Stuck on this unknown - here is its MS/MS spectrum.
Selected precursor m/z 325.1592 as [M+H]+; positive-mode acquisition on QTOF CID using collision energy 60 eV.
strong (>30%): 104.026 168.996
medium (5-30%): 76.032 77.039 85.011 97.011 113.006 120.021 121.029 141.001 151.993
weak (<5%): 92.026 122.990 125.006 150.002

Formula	C16H24N2O3S
Smiles	CC1CN(C)CCN1C(=O)c1ccccc1S(=O)(=O)CCC
